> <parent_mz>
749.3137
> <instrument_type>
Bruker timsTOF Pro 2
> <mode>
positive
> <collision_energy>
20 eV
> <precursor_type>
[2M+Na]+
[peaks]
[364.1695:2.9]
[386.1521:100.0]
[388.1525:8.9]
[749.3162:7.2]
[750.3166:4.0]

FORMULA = C18H25N3O3S
